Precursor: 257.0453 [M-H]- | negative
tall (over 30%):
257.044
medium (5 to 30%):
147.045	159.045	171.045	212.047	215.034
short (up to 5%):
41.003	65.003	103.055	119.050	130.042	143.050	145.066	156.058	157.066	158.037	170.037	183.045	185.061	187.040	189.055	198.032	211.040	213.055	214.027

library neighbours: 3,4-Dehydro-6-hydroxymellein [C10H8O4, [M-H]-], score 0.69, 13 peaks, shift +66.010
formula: C14H10O5
rdbe: 10
class: Phenylpropanoids and polyketides > Coumarins and derivatives
np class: Shikimates and Phenylpropanoids / Coumarins / Isocoumarins
smiles: Cc1cc(O)cc2oc(=O)c3c(O)cc(O)cc3c12
name: Alternariol
reported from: Alternaria alternata, Alternaria tenuis, Alternaria cucumerina, among others
instrument: Orbitrap ID-X, MSn scans merged into one pseudo-MS2
collision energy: NCE 20/40/45/60 merged
